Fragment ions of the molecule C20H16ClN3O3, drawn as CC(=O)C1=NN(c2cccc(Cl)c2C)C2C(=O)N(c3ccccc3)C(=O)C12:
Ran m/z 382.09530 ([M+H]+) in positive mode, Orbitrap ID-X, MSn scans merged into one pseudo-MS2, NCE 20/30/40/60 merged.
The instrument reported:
43.01786/156 = C2H3O+; 120.04430/35 = C7H6NO+; 125.01517/59 = C7H6Cl+; 130.06505/64 = C9H8N+
131.07288/65 = C9H9N+; 181.07597/37 = C12H9N2+; 182.08386/42 = C12H10N2+; 193.05270/303 = C10H10ClN2+
194.03671/181 = C10H9ClNO+; 202.02918/52; 217.05276/220 = C12H10ClN2+; 218.03667/32 = C12H9ClNO+
235.06325/1000 = C12H12ClN2O+; 261.04231/63 = C13H10ClN2O2+; 313.07401/28 = C17H14ClN2O2+; 382.09543/172 = C20H17ClN3O3+
